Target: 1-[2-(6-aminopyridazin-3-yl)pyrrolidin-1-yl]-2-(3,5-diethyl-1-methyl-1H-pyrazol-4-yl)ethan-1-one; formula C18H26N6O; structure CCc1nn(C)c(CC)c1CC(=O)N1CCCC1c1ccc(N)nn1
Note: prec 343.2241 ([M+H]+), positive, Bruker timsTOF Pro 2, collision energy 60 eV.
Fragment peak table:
(70.0653 19) (C4H8N+), (80.0495 4) (C5H6N+), (81.0565 3) (C5H7N+), (82.0653 4) (C5H8N+), (94.0657 6) (C6H8N+), (96.0561 25) (C4H6N3+), (104.0504 4) (C7H6N+), (121.0765 16) (C7H9N2+), (123.0919 45) (C7H11N2+), (131.0611 6) (C8H7N2+), (133.0638 28), (135.0921 18) (C8H11N2+), (146.0708 5) (C8H8N3+), (148.0876 14) (C8H10N3+), (151.1235 100) (C9H15N2+)
